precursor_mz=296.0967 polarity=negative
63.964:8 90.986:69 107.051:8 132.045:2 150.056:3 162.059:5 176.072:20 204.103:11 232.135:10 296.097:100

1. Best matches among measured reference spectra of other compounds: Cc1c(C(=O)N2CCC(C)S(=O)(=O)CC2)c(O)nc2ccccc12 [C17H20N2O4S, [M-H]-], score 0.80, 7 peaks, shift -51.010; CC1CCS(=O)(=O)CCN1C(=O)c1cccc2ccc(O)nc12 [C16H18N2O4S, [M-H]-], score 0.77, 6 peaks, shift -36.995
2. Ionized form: [M-H]-
3. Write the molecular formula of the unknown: C14H19NO4S
4. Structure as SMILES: Cc1ccc(O)c(C(=O)N2CCC(C)S(=O)(=O)CC2)c1
5. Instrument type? Bruker timsTOF Pro 2
6. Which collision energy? 20/40/60 eV combined
7. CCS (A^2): 166.8
